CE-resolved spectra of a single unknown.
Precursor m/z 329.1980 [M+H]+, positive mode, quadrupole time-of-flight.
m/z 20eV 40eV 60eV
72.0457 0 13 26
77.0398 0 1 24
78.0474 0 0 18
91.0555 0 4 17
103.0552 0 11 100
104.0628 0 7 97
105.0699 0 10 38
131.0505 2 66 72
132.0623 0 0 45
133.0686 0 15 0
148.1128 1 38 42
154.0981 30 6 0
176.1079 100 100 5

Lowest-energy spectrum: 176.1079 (C11H14NO+) on top. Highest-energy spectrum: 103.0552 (C8H7+) on top.
- Determine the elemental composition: C18H24N4O2
- SMILES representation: CC(NC1CC(O)C1n1cccn1)c1ccc(C(=O)N(C)C)cc1
- Name: 4-(1-{[(1S,2R,3R)-3-hydroxy-2-(1H-pyrazol-1-yl)cyclobutyl]amino}ethyl)-N,N-dimethylbenzamide
